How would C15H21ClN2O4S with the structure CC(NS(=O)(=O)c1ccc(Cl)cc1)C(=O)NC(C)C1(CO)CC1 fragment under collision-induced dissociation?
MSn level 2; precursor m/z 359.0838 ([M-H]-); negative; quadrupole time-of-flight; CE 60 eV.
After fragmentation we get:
"m/z","Intensity"
"77.964","4"
"78.973","5"
"79.980","4"
"111.000","59"
"126.011","47"
"126.994","13"
"174.962","11"
"189.973","100"
